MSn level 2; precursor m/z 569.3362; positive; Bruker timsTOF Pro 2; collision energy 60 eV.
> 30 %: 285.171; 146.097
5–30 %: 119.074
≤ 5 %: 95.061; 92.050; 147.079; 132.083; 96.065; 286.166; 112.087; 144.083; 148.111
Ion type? [2M+H]+. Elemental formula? C16H20N4O. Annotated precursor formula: C32H41N8O2+. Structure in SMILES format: O=C(NCCc1cn[nH]c1)C1(c2cccnc2)CCCC1.
